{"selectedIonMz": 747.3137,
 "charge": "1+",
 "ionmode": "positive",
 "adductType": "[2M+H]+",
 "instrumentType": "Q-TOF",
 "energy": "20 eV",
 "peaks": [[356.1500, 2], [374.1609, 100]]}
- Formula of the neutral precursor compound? C20H23NO6
- Suggested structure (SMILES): Cc1oc(CN(C)C(=O)CCc2ccc3c(c2)OCCCO3)cc1C(=O)O
